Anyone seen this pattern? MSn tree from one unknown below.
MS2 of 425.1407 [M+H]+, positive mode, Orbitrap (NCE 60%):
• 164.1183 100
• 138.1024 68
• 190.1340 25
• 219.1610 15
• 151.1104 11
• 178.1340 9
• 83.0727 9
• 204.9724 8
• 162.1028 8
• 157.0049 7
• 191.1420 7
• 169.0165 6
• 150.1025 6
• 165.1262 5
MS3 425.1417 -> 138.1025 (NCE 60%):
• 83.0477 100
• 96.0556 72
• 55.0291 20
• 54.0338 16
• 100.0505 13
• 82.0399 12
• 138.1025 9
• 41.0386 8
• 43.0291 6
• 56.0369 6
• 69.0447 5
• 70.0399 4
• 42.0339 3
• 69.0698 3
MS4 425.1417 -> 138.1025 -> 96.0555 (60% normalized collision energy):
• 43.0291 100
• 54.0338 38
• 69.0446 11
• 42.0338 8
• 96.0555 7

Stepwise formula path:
C19H26ClN4O3S+ -(C12H14ClNO3S)-> C7H12N3+ -(C3H6)-> C4H6N3+
{"formula": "C19H25ClN4O3S", "smiles": "COc1ccc(S(=O)(=O)N2CCCC(c3nnc4n3CCCCC4)C2)cc1Cl"}
